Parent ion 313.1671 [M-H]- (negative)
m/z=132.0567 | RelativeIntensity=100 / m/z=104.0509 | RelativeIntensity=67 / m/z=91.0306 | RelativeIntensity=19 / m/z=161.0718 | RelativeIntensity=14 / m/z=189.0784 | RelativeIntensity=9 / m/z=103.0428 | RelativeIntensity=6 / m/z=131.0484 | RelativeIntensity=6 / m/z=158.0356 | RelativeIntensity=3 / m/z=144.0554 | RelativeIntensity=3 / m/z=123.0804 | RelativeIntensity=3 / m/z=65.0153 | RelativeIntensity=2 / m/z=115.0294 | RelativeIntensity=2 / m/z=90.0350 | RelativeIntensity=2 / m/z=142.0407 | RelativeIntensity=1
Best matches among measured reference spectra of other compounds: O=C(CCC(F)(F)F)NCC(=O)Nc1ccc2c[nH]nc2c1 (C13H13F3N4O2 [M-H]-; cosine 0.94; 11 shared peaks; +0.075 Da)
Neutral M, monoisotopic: 314.1743
Deduce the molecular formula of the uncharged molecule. C17H22N4O2
Neutral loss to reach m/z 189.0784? C8H12O
Give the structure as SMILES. O=C(CCC1CCCC1)NCC(=O)Nc1ccc2c[nH]nc2c1
Instrument: Bruker timsTOF Pro 2
CE: 60 eV
Collision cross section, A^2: 185.9
